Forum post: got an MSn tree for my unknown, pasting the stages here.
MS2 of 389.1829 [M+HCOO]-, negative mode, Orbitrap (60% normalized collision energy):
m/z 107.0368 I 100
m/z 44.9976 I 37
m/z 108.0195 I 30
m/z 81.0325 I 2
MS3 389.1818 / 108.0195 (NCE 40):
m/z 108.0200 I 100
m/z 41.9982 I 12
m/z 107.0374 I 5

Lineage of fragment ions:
C19H25N4O5-, minus C15H23NO4 gives C4H2N3O-
- Which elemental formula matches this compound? C18H24N4O3
- Translate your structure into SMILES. c1nn(C2CCOC2)cc1NC(=O)Nc1ccc(OCCCC)cc1
